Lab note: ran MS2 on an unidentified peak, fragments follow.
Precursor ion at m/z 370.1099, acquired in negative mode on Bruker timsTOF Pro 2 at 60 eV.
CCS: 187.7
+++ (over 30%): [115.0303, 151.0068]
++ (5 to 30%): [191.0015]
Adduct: [M+Cl]-
Formula: C17H22ClN3O2
Smiles: N#Cc1ccc(NC(=O)CCN2CCCCC2CCO)cc1Cl
